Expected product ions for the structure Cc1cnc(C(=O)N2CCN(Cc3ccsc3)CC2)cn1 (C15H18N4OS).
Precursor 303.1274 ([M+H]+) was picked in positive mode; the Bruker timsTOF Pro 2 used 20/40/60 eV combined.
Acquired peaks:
97.0111  100% (C5H5S+); 99.0075  5%; 205.1090  6% (C10H13N4O+); 303.1282  12% (C15H19N4OS+)
CCS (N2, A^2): 175.2
